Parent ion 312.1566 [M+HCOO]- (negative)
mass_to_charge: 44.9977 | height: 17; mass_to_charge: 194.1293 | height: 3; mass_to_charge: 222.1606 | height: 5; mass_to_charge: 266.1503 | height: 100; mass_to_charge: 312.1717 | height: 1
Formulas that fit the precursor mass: C13H21N3O3 (+0.4 ppm), C11H23F2N3S (+1.2 ppm), C8H22ClN7O (+3.6 ppm), C10H22FN3O4 (-3.9 ppm), C7H22N7O2P (+4.3 ppm). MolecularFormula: C13H21N3O3. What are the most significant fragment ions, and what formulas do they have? 266.1503 C13H20N3O3-; 222.1606 C12H20N3O-; 44.9977 CHO2-. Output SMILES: CCN(CCO)c1cc(C(C)(C)C)nc(C(=O)O)n1. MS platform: Orbitrap ID-X. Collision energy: NCE 20.
